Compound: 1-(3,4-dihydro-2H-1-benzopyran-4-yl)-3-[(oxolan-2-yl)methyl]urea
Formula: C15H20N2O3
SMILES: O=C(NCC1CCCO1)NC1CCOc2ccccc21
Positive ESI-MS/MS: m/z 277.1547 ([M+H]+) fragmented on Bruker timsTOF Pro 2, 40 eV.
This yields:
big peaks [30-100%]: m/z 133.066 [C9H9O+], 105.071 [C8H9+], 85.065 [C5H9O+]
mid-size peaks [5-30%]: m/z 103.054 [C8H7+], 102.092 [C5H12NO+], 84.081 [C5H10N+], 79.054 [C6H7+], 77.039 [C6H5+]
small peaks [0-5%]: m/z 115.055 [C9H7+], 67.055 [C5H7+]
Collision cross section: 161.5
